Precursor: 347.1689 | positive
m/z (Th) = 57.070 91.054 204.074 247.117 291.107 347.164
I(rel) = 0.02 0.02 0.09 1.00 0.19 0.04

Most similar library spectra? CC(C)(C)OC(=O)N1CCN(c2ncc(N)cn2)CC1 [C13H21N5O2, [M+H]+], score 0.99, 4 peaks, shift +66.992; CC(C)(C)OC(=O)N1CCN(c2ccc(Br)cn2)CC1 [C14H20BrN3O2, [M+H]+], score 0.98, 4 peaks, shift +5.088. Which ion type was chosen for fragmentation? [M+H]+. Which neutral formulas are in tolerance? C15H21F3N4O2 (-0.1 ppm), C11H28FN4O3PS (+3.6 ppm), C18H28F2S2 (+4.5 ppm); 30 CHNOPSFCl formulas within 5 ppm. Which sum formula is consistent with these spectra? C15H21F3N4O2. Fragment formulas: 291.107 C11H14F3N4O2+; 247.117 C10H14F3N4+; 204.074 C8H9F3N3+. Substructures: carbamate; piperazine; pyrimidine; trifluoromethyl. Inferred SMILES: Cc1cc(C(F)(F)F)nc(N2CCN(C(=O)OC(C)(C)C)CC2)n1. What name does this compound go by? tert-butyl 4-[4-methyl-6-(trifluoromethyl)pyrimidin-2-yl]piperazine-1-carboxylate. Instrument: Orbitrap ID-X. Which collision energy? NCE 20%.
